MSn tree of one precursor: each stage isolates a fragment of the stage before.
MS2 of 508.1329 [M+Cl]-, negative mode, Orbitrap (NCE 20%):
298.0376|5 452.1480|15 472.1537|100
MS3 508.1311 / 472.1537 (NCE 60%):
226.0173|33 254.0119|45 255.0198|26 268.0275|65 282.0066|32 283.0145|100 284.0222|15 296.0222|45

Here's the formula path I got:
C23H25Cl2FN5O3-, minus ClH gives C23H24ClFN5O3-
Question: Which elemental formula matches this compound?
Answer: C23H25ClFN5O3
Question: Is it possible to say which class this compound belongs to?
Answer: Amino acids, peptides, and analogues
Question: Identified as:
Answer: Sapitinib
Question: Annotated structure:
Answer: CNC(=O)CN1CCC(Oc2cc3c(Nc4cccc(Cl)c4F)ncnc3cc2OC)CC1
